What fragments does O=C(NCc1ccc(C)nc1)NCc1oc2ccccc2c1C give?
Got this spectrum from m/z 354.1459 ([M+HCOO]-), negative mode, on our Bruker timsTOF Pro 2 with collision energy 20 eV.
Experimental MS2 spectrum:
308.1411 76
188.0814 4
186.0567 6
160.0766 100
133.0634 6
